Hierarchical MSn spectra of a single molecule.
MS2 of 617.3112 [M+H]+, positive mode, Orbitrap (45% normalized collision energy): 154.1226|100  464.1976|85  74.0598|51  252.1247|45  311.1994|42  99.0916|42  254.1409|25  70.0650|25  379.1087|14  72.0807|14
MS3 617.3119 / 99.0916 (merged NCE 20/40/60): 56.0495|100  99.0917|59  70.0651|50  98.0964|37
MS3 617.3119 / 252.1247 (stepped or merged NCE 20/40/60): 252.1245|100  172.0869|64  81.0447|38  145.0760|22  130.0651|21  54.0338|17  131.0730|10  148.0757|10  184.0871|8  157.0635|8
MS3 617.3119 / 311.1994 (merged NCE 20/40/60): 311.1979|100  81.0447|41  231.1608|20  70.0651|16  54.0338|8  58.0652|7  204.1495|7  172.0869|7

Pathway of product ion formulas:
C33H42ClN8O2+, minus C28H31ClN6O2 gives C5H11N2+
C33H42ClN8O2+, minus C19H28ClN3O2 gives C14H14N5+
Which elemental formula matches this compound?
C33H41ClN8O2
Which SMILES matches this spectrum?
CCC(=O)NC1CCC(N2C(=O)N(c3ccccc3Cl)Cc3cnc(Nc4ccc(N5CCN(C)CC5)c(C)c4)nc32)CC1
